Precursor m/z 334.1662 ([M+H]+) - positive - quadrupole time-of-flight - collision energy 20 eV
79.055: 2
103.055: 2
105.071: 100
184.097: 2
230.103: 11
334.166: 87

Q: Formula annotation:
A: C18H23NO5
Q: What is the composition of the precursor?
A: C18H24NO5+
Q: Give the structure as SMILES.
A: O=C(COCCc1ccccc1)N1CC2COCCC2(C(=O)O)C1
